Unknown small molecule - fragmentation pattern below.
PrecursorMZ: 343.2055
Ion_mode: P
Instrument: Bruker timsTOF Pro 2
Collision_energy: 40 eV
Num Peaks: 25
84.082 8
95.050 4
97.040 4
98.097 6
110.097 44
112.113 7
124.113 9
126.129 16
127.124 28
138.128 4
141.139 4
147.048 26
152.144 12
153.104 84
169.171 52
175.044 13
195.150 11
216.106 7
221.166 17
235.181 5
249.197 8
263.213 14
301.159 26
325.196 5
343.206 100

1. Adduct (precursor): [M+H]+
2. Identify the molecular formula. C17H30N2O3S
3. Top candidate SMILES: CC(C)N1C2CCC1CN(C(=O)CC1(CS(C)(=O)=O)CC1)CC2
